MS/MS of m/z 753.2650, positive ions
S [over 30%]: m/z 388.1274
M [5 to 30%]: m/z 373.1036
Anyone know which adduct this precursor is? [2M+Na]+. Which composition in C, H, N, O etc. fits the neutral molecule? C20H19N3O4. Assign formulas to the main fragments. 388.1274 C20H19N3NaO4+. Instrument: Bruker timsTOF Pro 2. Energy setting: 60 eV. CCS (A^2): 266.7.
